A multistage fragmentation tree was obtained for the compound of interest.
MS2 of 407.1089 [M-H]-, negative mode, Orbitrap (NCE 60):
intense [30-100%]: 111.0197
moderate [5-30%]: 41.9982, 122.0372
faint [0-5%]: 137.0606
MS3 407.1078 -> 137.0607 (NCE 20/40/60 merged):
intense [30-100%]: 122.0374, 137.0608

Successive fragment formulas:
C18H19N2O9- -(C10H10N2O7)-> C8H9O2-
Question: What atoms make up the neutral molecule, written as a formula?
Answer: C18H20N2O9
Question: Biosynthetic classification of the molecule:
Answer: Carbohydrates / Nucleosides
Question: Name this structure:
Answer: Kipukasin I
Question: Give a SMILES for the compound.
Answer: COc1cc(O)cc(C)c1C(=O)OC1C(CO)OC(n2ccc(=O)[nH]c2=O)C1O
Question: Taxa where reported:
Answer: Aspergillus versicolor
